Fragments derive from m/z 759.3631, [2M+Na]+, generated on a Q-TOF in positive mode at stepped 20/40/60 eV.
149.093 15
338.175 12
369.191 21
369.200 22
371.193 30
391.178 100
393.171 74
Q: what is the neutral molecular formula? C19H29ClN2O3. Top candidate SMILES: c1cc(Cl)cc(CCNC(=O)N2CCCC(C)(OC)CC2)c1OCC. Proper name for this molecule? N-[2-(5-chloro-2-ethoxyphenyl)ethyl]-4-methoxy-4-methylazepane-1-carboxamide.
